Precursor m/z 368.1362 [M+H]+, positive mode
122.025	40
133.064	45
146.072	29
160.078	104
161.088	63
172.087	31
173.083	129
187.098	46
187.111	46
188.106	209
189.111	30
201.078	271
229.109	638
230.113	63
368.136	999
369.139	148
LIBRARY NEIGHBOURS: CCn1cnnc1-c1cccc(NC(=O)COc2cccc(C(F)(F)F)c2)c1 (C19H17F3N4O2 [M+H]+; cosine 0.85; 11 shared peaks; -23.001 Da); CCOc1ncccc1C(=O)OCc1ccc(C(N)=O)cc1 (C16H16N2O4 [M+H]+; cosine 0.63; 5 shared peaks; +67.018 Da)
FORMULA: C18H17N5O4
PRECURSOR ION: C18H18N5O4+
RDBE: 13
SMILES: CCn1cnnc1-c1cccc(NC(=O)COc2ccccc2[N+](=O)[O-])c1
NAME: N-[3-(4-ethyl-4H-1,2,4-triazol-3-yl)phenyl]-2-(2-nitrophenoxy)acetamide
INSTRUMENT: Bruker timsTOF Pro 2
COLLISION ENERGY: stepped 20/40/60 eV
CCS: 256.5
